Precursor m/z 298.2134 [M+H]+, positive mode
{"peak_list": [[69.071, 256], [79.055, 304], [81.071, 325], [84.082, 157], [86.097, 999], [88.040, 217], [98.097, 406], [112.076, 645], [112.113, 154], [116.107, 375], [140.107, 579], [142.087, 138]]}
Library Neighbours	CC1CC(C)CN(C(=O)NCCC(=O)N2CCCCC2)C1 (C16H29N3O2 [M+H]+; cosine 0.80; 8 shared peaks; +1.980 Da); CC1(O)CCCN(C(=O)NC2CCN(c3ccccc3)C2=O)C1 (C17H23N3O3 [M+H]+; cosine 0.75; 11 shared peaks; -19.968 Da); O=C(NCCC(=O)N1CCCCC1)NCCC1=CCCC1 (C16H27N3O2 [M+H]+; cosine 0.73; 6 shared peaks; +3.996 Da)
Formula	C15H27N3O3
Fragments	140.107 C8H14NO+, 112.076 C6H10NO+, 86.097 C5H12N+
Smiles	O=C(CCNC(=O)N1CCCC(CO)C1)N1CCCCC1
Instrument	Bruker timsTOF Pro 2
Collision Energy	60 eV
Ccs	173.9
